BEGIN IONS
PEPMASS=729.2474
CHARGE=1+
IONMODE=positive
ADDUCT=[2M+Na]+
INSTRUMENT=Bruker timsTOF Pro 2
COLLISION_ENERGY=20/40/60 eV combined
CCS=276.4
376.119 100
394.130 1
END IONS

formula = C18H16FN5O2
precursor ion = C36H32F2N10NaO4+
fragments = 376.119 C18H16FN5NaO2+
